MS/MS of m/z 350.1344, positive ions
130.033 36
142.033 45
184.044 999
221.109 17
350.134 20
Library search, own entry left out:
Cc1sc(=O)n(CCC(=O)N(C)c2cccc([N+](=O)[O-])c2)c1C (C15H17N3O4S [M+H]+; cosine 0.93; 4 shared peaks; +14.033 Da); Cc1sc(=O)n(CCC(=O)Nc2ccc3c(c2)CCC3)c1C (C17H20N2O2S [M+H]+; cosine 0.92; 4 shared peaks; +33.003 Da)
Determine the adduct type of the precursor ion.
[M+H]+
Possible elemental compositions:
C17H20FN3O2S (+3.1 ppm), C14H24ClF4NS (+4.9 ppm), C19H18F3NO2 (-5.3 ppm), C11H25F2N3O3S2 (-9.8 ppm); 75 CHNOPSFCl formulas within 10 ppm
Write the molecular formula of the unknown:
C17H20FN3O2S
Formula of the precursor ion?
C17H21FN3O2S+
Contained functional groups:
amide; aniline nitrogen; benzene ring; thiazole; aryl fluoride
Any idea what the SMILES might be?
Cc1sc(=O)n(CCC(=O)N2CCN(C)c3cc(F)ccc32)c1C
Instrument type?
Bruker timsTOF Pro 2
CE:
20 eV
CCS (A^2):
177.1
